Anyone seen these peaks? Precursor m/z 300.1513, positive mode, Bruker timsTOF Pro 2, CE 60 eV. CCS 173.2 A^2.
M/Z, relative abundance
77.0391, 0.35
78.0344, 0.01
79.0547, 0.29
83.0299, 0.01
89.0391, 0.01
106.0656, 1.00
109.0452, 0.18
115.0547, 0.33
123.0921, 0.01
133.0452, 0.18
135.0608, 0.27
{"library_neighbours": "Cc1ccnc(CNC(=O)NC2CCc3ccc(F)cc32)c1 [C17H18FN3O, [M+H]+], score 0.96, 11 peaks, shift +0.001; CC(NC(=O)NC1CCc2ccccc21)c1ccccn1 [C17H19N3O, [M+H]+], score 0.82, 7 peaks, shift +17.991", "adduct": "[M+H]+", "candidate_formulas": "C17H18FN3O (+2.1 ppm), C15H23FNO2P (-3.4 ppm), C16H23ClFNO (-4.0 ppm), C12H24F2NO3P (-7.2 ppm); 25 CHNOPSFCl formulas within 10 ppm", "formula": "C17H18FN3O", "fragments": "115.0547 C9H7+, 106.0656 C7H8N+, 77.0391 C6H5+", "diagnostic_ions": "109.0452 = fluorobenzyl; 77.0391 = phenyl", "smiles": "C1Cc2ccc(F)cc2C1NC(=O)NCc1ccc(C)cn1"}
